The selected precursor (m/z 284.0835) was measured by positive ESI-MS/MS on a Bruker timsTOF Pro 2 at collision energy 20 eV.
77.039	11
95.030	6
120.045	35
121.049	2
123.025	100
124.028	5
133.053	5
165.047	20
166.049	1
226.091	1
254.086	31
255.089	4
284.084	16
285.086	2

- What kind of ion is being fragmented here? [M+H]+
- Possible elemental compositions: C15H10FN3O2 (+1.8 ppm), C8H18N3O4PS (+2.3 ppm), C11H19Cl2NO3 (+7.2 ppm); 32 CHNOPSFCl formulas within 10 ppm
- Which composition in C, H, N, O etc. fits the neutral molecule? C15H10FN3O2
- Which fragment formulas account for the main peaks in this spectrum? 123.025 C7H4FO+; 95.030 C6H4F+
- Precursor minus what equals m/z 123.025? C8H7N3O
- How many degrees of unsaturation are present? 12
- Which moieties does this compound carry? amide, benzene ring, aryl fluoride
- Predicted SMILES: O=C(Nc1nonc1-c1ccccc1)c1cccc(F)c1
